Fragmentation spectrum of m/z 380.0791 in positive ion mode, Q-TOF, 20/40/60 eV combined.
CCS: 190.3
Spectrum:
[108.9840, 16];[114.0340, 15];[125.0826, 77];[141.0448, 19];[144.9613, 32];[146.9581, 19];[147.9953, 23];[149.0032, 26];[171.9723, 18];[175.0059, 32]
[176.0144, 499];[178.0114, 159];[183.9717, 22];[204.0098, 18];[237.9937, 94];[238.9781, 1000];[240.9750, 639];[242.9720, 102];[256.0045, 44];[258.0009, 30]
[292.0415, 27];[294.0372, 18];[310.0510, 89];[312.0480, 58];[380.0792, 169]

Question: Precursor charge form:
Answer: [M+H]+
Question: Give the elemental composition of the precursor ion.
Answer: C15H16Cl2N7O+
Question: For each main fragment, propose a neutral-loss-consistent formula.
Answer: 310.0510 C14H14Cl2N3O+, 256.0045 C10H8Cl2N3O+, 238.9781 C10H5Cl2N2O+, 237.9937 C10H6Cl2N3+, 175.0059 C9H4ClN2+, 144.9613 C6H3Cl2+, 125.0826 C5H9N4+
Question: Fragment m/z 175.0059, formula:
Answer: C9H4ClN2+
Question: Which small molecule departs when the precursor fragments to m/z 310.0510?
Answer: CH2N4
Question: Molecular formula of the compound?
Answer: C15H15Cl2N7O
Question: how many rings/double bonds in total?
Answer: 11
Question: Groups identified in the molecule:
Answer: amide, benzene ring, pyrazole, aryl chloride
Question: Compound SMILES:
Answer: CCCC(NC(=O)c1ccn(-c2ccc(Cl)cc2Cl)n1)c1nnn[nH]1
Question: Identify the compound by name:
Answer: 1-(2,4-dichlorophenyl)-N-[1-(1H-1,2,3,4-tetrazol-5-yl)butyl]-1H-pyrazole-3-carboxamide
